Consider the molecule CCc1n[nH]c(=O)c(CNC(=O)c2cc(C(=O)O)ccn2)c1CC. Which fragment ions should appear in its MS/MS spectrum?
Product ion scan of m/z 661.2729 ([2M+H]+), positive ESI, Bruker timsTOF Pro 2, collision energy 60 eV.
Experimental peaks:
* 137.108 , 0.31 C8H13N2+
* 165.103 , 1.00
* 180.113 , 0.05
* 231.124 , 0.04
* 285.136 , 0.74
* 287.140 , 0.07
Ion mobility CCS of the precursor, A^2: 257.4
